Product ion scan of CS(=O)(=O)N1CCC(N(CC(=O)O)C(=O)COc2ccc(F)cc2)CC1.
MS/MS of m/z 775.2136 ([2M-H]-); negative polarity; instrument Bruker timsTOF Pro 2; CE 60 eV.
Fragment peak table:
78.9855/4 CH3O2S- | 93.9963/3 CH4NO2S- | 111.0248/100 C6H4FO- | 123.0246/3 | 124.0566/5 C7H7FN- | 137.0407/5 C8H6FO- | 151.0197/40 C8H4FO2- | 153.0356/20 C8H6FO2- | 165.0353/11 C9H6FO2- | 191.0855/5 C7H15N2O2S- | 235.0760/15 C8H15N2O4S-
